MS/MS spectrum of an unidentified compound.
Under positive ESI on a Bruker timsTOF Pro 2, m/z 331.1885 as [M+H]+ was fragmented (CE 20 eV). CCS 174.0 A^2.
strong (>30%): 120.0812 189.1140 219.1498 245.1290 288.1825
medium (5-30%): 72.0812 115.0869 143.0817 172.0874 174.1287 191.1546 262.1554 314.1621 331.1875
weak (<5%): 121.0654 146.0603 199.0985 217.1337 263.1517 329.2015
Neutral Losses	H3N (ammonia) to 314.1621; CHNO (isocyanic acid) to 288.1825
Formula	C16H22N6O2
Smiles	CC(C)C(NC(N)=O)C(=O)NCc1ccccc1Cn1cncn1
